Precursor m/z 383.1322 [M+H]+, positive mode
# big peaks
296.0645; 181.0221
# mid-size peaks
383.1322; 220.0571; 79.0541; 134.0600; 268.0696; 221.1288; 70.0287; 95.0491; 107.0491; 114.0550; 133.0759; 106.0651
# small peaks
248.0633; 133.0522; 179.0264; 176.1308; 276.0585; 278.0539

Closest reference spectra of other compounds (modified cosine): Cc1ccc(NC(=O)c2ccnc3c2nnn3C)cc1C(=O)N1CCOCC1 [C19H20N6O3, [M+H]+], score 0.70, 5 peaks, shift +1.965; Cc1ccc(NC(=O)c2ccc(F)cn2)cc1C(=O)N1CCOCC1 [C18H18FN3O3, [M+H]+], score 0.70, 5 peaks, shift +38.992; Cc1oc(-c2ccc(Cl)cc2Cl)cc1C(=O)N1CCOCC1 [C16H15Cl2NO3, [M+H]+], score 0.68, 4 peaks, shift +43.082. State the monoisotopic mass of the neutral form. 382.1253. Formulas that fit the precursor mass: C23H18N4S (-0.8 ppm), C17H17F3N4O3 (-0.9 ppm), C25H19ClN2 (+3.3 ppm); 71 CHNOPSFCl formulas within 5 ppm. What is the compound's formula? C17H17F3N4O3. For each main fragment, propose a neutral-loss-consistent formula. 296.0645 C13H9F3N3O2+, 268.0696 C12H9F3N3O+, 221.1288 C12H17N2O2+, 134.0600 C8H8NO+, 70.0287 C3H4NO+. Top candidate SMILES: Cc1c(NC(=O)c2cc(C(F)(F)F)[nH]n2)cccc1C(=O)N1CCOCC1. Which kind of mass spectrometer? Orbitrap ID-X. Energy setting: stepped or merged NCE 20/30/60.
